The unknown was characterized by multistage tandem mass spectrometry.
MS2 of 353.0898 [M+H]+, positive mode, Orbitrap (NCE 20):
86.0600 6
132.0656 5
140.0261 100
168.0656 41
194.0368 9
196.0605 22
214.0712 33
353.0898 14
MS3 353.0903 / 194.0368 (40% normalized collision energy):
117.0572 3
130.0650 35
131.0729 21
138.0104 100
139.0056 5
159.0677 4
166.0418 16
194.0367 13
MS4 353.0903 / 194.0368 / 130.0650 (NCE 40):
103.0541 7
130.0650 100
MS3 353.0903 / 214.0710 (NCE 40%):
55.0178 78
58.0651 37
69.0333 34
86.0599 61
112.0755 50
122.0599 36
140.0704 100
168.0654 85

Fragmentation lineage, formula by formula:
C16H18ClN2O5+, minus C6H9NO4 gives C10H9ClNO+, minus CHClO gives C9H8N+
C16H18ClN2O5+, minus C7H6ClN gives C9H12NO5+
{"formula": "C16H17ClN2O5", "smiles": "O=C(NC1(C(=O)O)CCOC1)C1CC(=O)N(c2ccccc2Cl)C1"}
